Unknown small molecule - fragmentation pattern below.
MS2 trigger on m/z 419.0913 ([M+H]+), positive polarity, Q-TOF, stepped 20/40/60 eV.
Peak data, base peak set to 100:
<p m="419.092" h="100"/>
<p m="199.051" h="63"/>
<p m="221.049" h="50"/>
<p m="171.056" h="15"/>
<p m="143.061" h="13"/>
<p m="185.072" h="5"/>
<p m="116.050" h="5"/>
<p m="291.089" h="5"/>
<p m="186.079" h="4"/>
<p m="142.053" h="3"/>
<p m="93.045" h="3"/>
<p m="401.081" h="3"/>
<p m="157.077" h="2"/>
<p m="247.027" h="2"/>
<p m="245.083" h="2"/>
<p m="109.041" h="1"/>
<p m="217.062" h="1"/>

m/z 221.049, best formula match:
C11H10ClN2O+
Neutral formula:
C22H15ClN4O3
Structure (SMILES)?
O=C(Nc1ccc(Oc2ccc(Cl)cc2)nc1)c1ccc(-c2ccncc2)[nH]c1=O
